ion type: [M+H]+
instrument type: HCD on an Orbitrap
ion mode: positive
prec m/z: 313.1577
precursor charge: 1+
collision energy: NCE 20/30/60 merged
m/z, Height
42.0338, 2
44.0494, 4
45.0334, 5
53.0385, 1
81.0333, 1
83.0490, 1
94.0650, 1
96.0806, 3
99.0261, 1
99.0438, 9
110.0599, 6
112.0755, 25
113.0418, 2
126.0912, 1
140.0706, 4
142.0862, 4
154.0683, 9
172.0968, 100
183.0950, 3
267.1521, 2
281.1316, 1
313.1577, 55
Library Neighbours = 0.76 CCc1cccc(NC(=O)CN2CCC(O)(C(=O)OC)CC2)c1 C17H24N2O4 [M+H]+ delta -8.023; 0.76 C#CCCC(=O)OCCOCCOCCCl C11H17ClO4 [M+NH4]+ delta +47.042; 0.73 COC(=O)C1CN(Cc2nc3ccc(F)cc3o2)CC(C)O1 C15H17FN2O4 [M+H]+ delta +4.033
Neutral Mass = 312.1508
Formula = C15H24N2O3S
Fragments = 172.0968 C8H14NO3+; 154.0683 C8H12NS+; 112.0755 C6H10NO+; 110.0599 C6H8NO+; 99.0438 C5H7O2+
Smiles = s1cc(C(C)(C)C)nc1CN1CCC(OC)(C(=O)O)CC1
